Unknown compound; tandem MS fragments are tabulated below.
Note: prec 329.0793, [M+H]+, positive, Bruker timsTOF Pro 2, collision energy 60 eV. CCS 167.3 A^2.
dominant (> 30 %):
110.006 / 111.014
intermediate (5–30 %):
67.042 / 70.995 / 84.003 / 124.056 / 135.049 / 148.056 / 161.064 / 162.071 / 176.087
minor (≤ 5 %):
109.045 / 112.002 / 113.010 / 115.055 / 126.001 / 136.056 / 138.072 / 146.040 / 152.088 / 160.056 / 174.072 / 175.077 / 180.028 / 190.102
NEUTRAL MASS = 328.0715
PRECURSOR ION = C14H18FN2O2S2+
FRAGMENTS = 136.056 C8H7FN+, 124.056 C7H7FN+, 111.014 C5H5NS+, 110.006 C5H4NS+
DIAGNOSTIC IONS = 109.045 = fluorobenzyl
FORMULA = C14H17FN2O2S2
RDBE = 7
GROUPS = aniline nitrogen; benzene ring; thiazole; aryl fluoride
SMILES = CCN(Cc1csc(CS(C)(=O)=O)n1)c1cccc(F)c1
